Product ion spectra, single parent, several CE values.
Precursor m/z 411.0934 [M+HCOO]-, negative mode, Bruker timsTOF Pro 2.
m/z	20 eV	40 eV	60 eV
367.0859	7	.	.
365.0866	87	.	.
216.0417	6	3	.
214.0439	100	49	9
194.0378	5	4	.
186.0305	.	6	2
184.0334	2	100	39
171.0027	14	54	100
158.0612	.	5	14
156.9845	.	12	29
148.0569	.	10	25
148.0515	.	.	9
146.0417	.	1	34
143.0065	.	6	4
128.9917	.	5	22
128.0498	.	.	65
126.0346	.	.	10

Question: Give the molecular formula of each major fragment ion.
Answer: 365.0866 C18H16ClF2N2O2-; 214.0439 C10H10ClFNO-; 184.0334 C9H8ClFN-; 158.0612 C10H8NO-; 148.0569 C9H7FN-; 146.0417 C9H5FN-; 128.9917 C6H3ClF-
Question: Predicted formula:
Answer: C18H17ClF2N2O2
Question: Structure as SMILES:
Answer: C(NC(=O)N1CCOC(c2ccc(F)c(Cl)c2)C1)c1ccc(F)cc1
Question: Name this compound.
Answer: 2-(3-chloro-4-fluorophenyl)-N-[(4-fluorophenyl)methyl]morpholine-4-carboxamide
